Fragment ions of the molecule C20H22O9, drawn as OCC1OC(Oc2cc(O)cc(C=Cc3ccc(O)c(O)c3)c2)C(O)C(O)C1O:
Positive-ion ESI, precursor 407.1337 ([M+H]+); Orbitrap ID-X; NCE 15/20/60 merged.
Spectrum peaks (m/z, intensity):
mass;INTENSITY;ion
61.0282;0.04;C2H5O2+
69.0332;0.11;C4H5O+
81.0334;0.04;C5H5O+
85.0281;0.28;C4H5O2+
97.0281;0.07;C5H5O2+
107.0490;0.31;C7H7O+
109.0284;0.04;C6H5O2+
127.0386;0.12;C6H7O3+
135.0441;0.12;C8H7O2+
136.0521;0.08;C8H8O2+
145.0492;0.11;C6H9O4+
181.0650;0.08;C13H9O+
199.0750;0.08;C13H11O2+
244.0730;0.04;C14H12O4+
245.0808;1.00;C14H13O4+
